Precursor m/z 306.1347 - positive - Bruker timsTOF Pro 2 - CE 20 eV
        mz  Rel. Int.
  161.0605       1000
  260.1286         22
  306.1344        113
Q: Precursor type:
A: [M+H]+
Q: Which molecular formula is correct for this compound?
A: C16H19NO5
Q: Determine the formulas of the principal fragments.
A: 161.0605 C10H9O2+
Q: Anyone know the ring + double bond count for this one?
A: 8
Q: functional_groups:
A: carboxylic acid; amide; benzene ring; morpholine
Q: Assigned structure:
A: c12cc(C(=O)N3CC(C)OC(C(=O)O)C3)ccc1COCC2
